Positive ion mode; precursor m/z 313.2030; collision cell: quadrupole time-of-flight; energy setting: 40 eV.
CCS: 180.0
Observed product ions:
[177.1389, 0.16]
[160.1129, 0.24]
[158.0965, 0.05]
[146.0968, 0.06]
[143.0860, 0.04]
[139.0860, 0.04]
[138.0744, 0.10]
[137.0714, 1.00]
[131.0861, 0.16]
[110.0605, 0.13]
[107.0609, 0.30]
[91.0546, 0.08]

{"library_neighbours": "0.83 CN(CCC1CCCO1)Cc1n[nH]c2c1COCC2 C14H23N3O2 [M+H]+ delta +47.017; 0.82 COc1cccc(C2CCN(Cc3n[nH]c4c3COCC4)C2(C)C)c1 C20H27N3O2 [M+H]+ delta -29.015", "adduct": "[M+H]+", "neutral_mass": "312.1950", "formula": "C18H24N4O", "fragments": "160.1129 C11H14N+, 137.0714 C7H9N2O+, 107.0609 C6H7N2+", "smiles": "C1COCc2c(CN3CC(CN)C(c4ccccc4)C3)n[nH]c21"}
